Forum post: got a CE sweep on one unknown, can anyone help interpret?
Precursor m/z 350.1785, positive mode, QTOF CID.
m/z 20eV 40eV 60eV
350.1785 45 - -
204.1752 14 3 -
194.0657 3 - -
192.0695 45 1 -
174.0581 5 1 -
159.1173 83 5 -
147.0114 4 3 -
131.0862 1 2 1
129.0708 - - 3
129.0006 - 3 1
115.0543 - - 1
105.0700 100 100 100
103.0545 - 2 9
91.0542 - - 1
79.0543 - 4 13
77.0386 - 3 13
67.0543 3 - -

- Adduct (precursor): [M+H]+
- Which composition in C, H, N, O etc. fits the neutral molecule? C19H27NO3S
- SMILES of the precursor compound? C(c1ccc(C)cc1)C(C1CC1)N(CC)C(=O)C1CCS(=O)(=O)C1
